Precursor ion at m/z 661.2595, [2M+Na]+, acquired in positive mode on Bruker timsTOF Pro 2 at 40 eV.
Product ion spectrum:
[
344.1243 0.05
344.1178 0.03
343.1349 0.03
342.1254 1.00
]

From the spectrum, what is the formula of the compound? C16H21N3O2S.
